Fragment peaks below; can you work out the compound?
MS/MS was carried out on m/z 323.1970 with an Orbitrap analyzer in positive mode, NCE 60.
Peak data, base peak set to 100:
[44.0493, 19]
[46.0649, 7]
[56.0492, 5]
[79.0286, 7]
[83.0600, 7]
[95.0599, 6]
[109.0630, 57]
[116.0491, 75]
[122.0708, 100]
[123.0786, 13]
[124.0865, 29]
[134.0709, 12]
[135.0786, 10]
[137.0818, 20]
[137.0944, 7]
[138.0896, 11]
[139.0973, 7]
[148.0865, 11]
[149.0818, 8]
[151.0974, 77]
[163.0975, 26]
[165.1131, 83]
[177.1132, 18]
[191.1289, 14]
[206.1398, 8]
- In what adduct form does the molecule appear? [M+H]+
- Predicted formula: C18H22N6
- Compound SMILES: CN(C)c1ccc(N2CCN(Cc3ccc(C#N)cc3)CC2)nn1
